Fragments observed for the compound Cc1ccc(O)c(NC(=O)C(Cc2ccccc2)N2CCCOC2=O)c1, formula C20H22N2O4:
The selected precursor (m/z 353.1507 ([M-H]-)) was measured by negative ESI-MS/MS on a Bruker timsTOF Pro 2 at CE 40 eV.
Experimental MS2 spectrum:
tall (30-100%): 122.0615 [C7H8NO-] 148.0406 [C8H6NO2-] 234.0928 [C16H12NO-] 252.1039 [C16H14NO2-]
medium (5-30%): 101.0401 [C8H5-] 121.0531 [C7H7NO-] 132.0457 [C8H6NO-] 140.0507 [C10H6N-] 210.0920 [C14H12NO-]
short (0-5%): 187.0499 [C10H7N2O2-] 294.1006 [C17H14N2O3-]
Collision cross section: 186.3
